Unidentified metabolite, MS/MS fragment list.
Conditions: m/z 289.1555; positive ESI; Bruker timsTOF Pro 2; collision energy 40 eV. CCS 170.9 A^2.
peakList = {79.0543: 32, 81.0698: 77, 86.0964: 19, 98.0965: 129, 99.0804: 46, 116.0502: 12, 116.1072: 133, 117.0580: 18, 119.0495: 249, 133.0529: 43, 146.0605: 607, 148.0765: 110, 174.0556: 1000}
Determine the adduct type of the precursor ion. [M+H]+. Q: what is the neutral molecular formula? C16H20N2O3. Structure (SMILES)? COc1ccc2[nH]c(C(=O)NC3CCOC3(C)C)cc2c1.
